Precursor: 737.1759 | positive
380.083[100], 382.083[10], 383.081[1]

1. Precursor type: [2M+Na]+
2. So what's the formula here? C21H15N3OS
3. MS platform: Bruker timsTOF Pro 2
4. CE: 20 eV
5. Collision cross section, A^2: 272.4
